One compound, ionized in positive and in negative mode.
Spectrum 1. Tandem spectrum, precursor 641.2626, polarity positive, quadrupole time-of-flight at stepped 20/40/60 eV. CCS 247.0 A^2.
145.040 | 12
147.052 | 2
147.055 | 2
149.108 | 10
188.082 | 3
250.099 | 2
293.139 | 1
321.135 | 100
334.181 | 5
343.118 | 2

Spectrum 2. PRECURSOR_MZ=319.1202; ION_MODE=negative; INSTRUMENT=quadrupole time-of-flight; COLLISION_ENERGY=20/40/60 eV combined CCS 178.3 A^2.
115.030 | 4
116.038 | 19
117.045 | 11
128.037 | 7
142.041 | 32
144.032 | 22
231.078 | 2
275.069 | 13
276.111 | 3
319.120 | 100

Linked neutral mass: 320.1277 from 641.2626 as [2M+H]+, 320.1275 from 319.1202 as [M-H]-
Based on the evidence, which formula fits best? C18H16N4O2
Write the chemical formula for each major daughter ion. from the [2M+H]+ precursor, 321.135 C18H17N4O2+, 188.082 C10H10N3O+, 149.108 C9H13N2+, 145.040 C8H5N2O+
Proposed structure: c1ccccc1C1C(=O)NCCN1C(=O)c1c[nH]c2ncccc12
